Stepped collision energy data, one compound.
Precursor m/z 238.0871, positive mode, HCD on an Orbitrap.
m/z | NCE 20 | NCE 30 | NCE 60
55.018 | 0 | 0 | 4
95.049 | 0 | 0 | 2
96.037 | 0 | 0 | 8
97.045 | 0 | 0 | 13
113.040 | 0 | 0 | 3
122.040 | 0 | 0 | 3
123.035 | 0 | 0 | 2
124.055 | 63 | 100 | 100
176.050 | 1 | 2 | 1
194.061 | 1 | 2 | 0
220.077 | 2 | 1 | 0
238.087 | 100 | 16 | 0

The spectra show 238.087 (C12H13FNO3+) as the strongest signal at low energy, with 124.055 (C7H7FN+) taking its place at high energy.
{"adduct": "[M+H]+", "fragments": "124.055 C7H7FN+; 97.045 C6H6F+", "formula": "C12H12FNO3", "name": "1-(3-fluorophenyl)-6-oxopiperidine-3-carboxylic acid", "smiles": "O=C(O)C1CCC(=O)N(c2cccc(F)c2)C1"}
